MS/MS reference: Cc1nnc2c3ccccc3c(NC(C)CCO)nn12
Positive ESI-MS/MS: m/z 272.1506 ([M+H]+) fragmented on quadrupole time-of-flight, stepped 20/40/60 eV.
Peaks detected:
strong (30-100%): 272.1514
medium (5-30%): 103.0422 104.0496 130.0528 131.0608 200.0935
weak (0-5%): 77.0387
